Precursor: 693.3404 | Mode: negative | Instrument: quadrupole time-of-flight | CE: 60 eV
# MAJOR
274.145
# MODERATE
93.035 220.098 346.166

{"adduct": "[2M-H]-", "formula": "C19H25NO5", "precursor_ion": "C38H49N2O10-", "smiles": "O=C(O)CCN(C(=O)c1ccccc1OCC1CC1)C1CCOCC1"}
